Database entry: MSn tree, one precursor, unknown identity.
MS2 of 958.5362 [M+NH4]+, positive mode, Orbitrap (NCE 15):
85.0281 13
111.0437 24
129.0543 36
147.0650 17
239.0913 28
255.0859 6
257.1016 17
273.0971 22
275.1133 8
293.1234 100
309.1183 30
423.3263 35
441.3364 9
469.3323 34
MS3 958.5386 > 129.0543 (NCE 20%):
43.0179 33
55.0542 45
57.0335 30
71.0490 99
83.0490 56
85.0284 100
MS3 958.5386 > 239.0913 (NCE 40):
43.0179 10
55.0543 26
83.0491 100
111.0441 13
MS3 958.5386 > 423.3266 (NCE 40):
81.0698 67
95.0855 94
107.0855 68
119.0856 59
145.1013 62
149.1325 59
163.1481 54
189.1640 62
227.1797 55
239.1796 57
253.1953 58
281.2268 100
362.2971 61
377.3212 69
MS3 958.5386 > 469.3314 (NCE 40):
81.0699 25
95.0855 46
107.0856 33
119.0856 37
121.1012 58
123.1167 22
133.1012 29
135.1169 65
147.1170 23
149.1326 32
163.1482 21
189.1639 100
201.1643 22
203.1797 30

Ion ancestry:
C48H80NO18+ -(C42H71NO15)-> C6H9O3+
C48H80NO18+ -(C19H37NO16)-> C29H43O2+
C48H80NO18+ -(C18H35NO14)-> C30H45O4+
{"formula": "C48H76O18", "smiles": "C12C3=CCC4C5(C)CCC(OC6OC(CO)C(O)C(OC7OC(C)C(OC8OC(C)C(O)C(O)C8O)C(O)C7O)C6O)C(C)(C)C5CCC4(C)C3(C(=O)O)CCC1(C(=O)O)CCC(C)C2C"}
